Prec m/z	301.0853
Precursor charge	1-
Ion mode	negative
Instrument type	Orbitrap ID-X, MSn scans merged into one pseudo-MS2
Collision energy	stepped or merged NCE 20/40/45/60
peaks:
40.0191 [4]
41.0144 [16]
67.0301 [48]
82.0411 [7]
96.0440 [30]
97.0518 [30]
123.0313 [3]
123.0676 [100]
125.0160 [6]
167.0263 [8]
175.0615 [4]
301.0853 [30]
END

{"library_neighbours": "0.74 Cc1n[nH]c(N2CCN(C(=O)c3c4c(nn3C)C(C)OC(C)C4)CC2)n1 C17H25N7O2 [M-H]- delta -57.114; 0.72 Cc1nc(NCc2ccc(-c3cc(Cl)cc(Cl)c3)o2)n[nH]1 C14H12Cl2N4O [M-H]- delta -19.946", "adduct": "[M-H]-", "neutral_mass": "302.0934", "formula": "C15H15ClN4O", "fragments": "125.0160 C7H6Cl-, 97.0518 C3H5N4-, 96.0440 C3H4N4-, 82.0411 C3H4N3-, 67.0301 C3H3N2-", "groups": "benzene ring; furan; aryl chloride", "smiles": "Cc1nc(NCc2ccc(-c3cccc(Cl)c3C)o2)n[nH]1"}
